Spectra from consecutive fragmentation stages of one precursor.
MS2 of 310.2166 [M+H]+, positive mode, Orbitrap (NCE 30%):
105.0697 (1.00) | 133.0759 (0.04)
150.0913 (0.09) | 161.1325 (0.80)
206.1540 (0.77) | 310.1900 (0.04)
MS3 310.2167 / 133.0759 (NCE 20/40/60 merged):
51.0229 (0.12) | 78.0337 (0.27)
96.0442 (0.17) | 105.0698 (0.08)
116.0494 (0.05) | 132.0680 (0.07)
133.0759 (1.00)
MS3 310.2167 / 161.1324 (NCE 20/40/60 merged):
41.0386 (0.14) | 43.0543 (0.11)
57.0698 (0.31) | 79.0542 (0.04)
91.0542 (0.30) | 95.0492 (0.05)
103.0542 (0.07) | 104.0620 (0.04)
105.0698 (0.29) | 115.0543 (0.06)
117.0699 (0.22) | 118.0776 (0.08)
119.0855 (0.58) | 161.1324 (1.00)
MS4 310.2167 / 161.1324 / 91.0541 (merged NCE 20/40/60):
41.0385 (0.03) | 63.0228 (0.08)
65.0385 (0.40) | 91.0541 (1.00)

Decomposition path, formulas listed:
C21H28NO+, minus C9H11NO gives C12H17+, minus C5H10 gives C7H7+
Elemental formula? C21H27NO
Suggested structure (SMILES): C(C)(NC(=O)C(C)c1ccc(CC(C)C)cc1)c1ccccc1
